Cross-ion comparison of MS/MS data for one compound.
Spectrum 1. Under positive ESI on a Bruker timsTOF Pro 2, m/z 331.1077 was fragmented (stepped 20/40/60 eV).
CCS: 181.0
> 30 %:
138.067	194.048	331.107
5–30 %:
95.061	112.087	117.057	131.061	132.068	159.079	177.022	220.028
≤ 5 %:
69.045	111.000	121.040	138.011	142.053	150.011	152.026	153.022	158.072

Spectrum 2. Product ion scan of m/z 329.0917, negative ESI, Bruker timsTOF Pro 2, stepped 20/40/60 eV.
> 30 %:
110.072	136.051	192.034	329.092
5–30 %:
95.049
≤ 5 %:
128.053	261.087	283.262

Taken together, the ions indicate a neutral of 330.1004 from 331.1077 as [M+H]+, 330.0990 from 329.0917 as [M-H]-.
FORMULA	C15H15ClN6O
FRAGMENTS	from the [M+H]+ precursor, 220.028 C10H7ClN3O+, 194.048 C9H9ClN3+, 138.067 C6H8N3O+, 112.087 C5H10N3+, 95.061 C5H7N2+
SMILES	Cc1n[nH]c(C)c1NC(=O)Nc1ccn(-c2ccccc2Cl)n1
NAME	1-[1-(2-chlorophenyl)-1H-pyrazol-3-yl]-3-(3,5-dimethyl-1H-pyrazol-4-yl)urea
